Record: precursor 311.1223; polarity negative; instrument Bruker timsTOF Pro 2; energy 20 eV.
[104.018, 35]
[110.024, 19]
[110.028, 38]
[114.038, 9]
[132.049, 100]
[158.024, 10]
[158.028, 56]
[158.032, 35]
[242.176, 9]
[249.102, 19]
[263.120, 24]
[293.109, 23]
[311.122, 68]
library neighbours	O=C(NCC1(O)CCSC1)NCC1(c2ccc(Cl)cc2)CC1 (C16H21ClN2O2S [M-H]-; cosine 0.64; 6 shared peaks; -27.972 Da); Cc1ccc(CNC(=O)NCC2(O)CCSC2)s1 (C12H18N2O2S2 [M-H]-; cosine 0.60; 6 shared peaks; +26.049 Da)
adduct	[M-H]-
neutral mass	312.1308
formula	C15H21FN2O2S
rdbe	6
smiles	O=C(NCCCc1cccc(F)c1)NCC1(O)CCSC1
